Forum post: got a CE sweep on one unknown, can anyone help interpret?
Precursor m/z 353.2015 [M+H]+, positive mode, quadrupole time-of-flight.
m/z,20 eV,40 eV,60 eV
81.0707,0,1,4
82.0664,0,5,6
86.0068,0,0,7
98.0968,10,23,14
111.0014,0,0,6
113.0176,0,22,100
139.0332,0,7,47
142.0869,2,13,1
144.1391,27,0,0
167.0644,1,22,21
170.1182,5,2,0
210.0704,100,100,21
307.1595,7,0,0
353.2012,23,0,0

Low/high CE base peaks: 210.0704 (C9H12N3OS+) / 113.0176 (C4H5N2S+).
formula	C17H28N4O2S
smiles	CCOC1(C)CCN(C(=O)NC2CCN(c3nccs3)CC2)CC1
name	4-ethoxy-4-methyl-N-[1-(1,3-thiazol-2-yl)piperidin-4-yl]piperidine-1-carboxamide
